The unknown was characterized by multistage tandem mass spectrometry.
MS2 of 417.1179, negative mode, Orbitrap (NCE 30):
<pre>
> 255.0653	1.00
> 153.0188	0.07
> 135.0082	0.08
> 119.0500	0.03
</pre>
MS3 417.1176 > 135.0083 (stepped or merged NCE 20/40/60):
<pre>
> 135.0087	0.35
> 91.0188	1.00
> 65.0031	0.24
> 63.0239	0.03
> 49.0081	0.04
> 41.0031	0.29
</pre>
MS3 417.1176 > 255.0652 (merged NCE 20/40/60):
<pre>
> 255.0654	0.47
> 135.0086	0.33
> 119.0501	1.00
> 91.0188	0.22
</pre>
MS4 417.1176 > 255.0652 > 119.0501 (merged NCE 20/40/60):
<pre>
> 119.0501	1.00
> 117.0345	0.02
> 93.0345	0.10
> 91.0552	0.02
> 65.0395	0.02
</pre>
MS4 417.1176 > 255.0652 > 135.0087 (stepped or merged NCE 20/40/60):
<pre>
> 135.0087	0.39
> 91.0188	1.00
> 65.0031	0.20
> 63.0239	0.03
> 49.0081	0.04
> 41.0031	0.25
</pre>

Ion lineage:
C21H21O9- -(C14H18O6)-> C7H3O3-
C21H21O9- -(C6H10O5)-> C15H11O4- -(C7H4O3)-> C8H7O-
C21H21O9- -(C6H10O5)-> C15H11O4- -(C8H8O)-> C7H3O3-
Ionized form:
[M-H]-
What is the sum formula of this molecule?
C21H22O9
SMILES:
O=C1CC(c2ccc(OC3OC(CO)C(O)C(O)C3O)cc2)Oc2cc(O)ccc21
What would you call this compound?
Liquiritin
Identify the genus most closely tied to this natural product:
Glycyrrhiza
